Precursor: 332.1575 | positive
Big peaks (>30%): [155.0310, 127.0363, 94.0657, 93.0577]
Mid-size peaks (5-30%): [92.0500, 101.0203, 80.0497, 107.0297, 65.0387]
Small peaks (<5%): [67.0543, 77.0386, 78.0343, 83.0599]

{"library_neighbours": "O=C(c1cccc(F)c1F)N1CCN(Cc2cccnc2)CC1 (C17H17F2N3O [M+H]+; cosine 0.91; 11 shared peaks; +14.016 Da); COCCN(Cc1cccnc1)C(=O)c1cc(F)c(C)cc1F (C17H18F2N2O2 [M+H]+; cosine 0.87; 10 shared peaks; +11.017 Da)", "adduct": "[M+H]+", "formula": "C18H19F2N3O", "precursor_ion": "C18H20F2N3O+", "diagnostic_ions": "77.0386 = phenyl", "smiles": "c1ccncc1CN1CCN(C(=O)c2cc(F)c(C)cc2F)CC1", "name": "1-(2,5-difluoro-4-methylbenzoyl)-4-[(pyridin-3-yl)methyl]piperazine", "instrument": "Bruker timsTOF Pro 2", "collision_energy": "60 eV", "ccs": "178.0"}
